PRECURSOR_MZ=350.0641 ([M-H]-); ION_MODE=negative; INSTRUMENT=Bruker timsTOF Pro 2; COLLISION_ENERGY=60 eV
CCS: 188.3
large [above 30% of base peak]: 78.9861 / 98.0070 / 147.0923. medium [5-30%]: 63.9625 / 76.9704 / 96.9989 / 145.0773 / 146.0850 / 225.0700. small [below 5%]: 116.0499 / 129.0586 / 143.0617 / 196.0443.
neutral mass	351.0711
formula	C15H17N3O3S2
rdbe	9
smiles	CS(=O)(=O)Nc1cccc2c1CCN(C(=O)Nc1ccsc1)C2
